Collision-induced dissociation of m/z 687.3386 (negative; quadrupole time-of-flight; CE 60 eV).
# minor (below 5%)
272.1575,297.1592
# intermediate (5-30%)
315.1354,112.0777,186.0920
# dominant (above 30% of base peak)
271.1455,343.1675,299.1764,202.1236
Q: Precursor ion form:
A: [2M-H]-
Q: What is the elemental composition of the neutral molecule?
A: C19H24N2O4
Q: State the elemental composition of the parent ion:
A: C38H47N4O8-
Q: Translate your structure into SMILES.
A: O=C(NC1(C(=O)O)CCC1)c1ccc(CNC(=O)C2CCCC2)cc1
Q: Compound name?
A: 1-{4-[(cyclopentylformamido)methyl]benzamido}cyclobutane-1-carboxylic acid
